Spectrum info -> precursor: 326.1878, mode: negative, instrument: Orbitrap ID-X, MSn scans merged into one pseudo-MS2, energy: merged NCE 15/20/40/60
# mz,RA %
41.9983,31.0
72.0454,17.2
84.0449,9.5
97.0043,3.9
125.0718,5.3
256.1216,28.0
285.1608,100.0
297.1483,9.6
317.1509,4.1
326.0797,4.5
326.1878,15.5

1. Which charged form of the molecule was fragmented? [M-H]-
2. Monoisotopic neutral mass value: 327.1947
3. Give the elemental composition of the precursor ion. C19H24N3O2-
4. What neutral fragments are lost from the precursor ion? C2H3N (acetonitrile) to 285.1608
5. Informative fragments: 41.9983 = cyanate
6. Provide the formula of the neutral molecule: C19H25N3O2
7. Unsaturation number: 9
8. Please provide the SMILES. CCc1onc(C)c1NC(=O)NCC1CCc2ccccc2CC1
